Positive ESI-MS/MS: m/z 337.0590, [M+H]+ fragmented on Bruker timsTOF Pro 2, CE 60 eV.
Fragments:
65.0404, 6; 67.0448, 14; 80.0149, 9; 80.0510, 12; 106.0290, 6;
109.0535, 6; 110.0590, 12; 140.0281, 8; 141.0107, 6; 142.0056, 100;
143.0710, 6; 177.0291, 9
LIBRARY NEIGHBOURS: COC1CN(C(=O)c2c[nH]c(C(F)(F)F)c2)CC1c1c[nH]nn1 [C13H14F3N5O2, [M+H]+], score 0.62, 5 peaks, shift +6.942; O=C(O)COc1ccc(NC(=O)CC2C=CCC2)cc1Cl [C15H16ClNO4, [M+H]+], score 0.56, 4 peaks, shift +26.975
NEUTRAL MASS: 336.0513
FORMULA: C15H13ClN2O5
PRECURSOR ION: C15H14ClN2O5+
GROUPS: carboxylic acid; amide; benzene ring; aryl chloride
SMILES: O=C(O)COc1ccc(NC(=O)c2cc(C3CC3)no2)cc1Cl
NAME: 2-[2-chloro-4-(3-cyclopropyl-1,2-oxazole-5-amido)phenoxy]acetic acid
